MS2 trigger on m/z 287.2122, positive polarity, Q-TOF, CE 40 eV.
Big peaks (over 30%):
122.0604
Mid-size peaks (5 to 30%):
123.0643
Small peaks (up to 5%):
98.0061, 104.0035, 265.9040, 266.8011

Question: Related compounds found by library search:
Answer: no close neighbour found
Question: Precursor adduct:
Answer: [M+H-H2O]+
Question: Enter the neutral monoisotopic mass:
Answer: 304.2151
Question: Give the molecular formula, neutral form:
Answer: C18H28N2O2
Question: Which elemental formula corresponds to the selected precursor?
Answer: C18H27N2O+
Question: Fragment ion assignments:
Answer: 122.0604 C7H8NO+
Question: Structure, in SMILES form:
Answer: Cc1ccn(C)c1C(=O)N1CCCC1C1CCCCC1(C)O
